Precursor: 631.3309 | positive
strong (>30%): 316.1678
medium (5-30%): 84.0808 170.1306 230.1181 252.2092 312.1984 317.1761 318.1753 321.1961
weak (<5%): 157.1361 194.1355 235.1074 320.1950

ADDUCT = [2M+H]+
NEUTRAL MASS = 315.1617
FORMULA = C14H25N3O3S
FRAGMENTS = 316.1678 C14H26N3O3S+, 170.1306 C8H16N3O+, 84.0808 C5H10N+
DIAGNOSTIC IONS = 84.0808 = tetrahydropyridinium (piperidine type)
SMILES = CC(CS(=O)(=O)N1CCCC(N2CCNC2=O)C1)C1CC1
NAME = 1-[1-(2-cyclopropylpropanesulfonyl)piperidin-3-yl]imidazolidin-2-one
INSTRUMENT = Bruker timsTOF Pro 2
COLLISION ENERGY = 40 eV
CCS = 253.9
